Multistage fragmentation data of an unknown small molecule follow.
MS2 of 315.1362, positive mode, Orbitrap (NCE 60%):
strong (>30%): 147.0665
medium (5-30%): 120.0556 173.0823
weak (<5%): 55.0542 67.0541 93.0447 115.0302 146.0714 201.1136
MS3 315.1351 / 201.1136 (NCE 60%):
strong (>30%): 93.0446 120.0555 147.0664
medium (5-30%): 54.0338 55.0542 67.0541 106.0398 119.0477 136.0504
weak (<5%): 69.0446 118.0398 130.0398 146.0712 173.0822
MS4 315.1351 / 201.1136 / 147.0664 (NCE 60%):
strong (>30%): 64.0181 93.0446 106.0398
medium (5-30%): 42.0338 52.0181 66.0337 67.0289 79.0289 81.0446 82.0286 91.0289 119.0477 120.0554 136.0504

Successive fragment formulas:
C15H16FN6O+, minus C4H3FN2O gives C11H13N4+, minus C4H6 gives C7H7N4+
ADDUCT	[M+H]+
FORMULA	C15H15FN6O
SMILES	Fc1cnc(OC2CCN(c3nccn4nccc34)CC2)nc1
